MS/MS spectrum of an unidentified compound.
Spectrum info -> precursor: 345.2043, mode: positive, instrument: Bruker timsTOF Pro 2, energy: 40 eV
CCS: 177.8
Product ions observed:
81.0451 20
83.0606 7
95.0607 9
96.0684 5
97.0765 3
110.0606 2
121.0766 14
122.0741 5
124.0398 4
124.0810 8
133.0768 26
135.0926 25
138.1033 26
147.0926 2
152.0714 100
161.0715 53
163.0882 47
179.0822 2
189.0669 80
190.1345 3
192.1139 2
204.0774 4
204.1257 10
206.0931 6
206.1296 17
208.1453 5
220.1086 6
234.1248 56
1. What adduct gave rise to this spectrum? [M+H]+
2. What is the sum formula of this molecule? C17H24N6O2
3. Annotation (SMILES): CCN1C(=O)CCC(C(=O)N(C)Cc2cc[nH]n2)C1c1nccn1C
